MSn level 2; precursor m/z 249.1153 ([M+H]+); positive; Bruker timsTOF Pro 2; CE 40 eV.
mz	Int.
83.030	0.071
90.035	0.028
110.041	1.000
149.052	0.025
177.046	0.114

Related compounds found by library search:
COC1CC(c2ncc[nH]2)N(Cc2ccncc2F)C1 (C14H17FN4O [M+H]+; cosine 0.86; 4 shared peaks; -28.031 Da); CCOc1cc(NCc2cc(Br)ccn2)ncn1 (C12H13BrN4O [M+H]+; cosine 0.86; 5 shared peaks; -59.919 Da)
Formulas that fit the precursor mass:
C12H13FN4O (+2.8 ppm), C12H21FS2 (+4.6 ppm), C12H16N4S (-6.2 ppm), C6H15F3N4O3 (-6.5 ppm); 14 CHNOPSFCl formulas within 10 ppm
What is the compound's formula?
C12H13FN4O
Assigned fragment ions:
110.041 C6H5FN+
Total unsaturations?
8
Enter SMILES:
CCOc1cc(NCc2ncccc2F)ncn1
Identify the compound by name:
6-ethoxy-N-[(3-fluoropyridin-2-yl)methyl]pyrimidin-4-amine
